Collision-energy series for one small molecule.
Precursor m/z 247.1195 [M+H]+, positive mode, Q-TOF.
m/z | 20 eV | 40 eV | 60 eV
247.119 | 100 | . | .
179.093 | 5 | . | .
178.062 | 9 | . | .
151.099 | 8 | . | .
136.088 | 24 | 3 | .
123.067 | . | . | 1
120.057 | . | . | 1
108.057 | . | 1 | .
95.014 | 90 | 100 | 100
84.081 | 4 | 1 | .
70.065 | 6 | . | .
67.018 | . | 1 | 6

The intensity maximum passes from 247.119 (C12H15N4O2+) at low energy to 95.014 (C5H3O2+) at high energy.
{"fragments": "136.088 C7H10N3+; 95.014 C5H3O2+", "formula": "C12H14N4O2", "smiles": "O=C(c1ccoc1)N1CCCCC1c1nc[nH]n1"}
